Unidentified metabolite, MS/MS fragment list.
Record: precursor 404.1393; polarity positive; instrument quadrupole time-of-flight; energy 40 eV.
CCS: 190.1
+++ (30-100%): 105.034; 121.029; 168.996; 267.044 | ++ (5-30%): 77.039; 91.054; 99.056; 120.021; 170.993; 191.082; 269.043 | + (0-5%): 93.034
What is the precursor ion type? [M+H]+. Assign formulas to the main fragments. 267.044 C11H11N2O4S+; 168.996 C7H5O3S+; 105.034 C7H5O+; 91.054 C7H7+; 77.039 C6H5+. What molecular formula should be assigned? C18H21N5O4S. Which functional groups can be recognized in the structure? amide, lactam, sulfonamide, benzene ring, piperazine, alkyne. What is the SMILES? C#CCCC1(CCNC(=O)c2cccc(S(=O)(=O)N3CCNC(=O)C3)c2)N=N1.
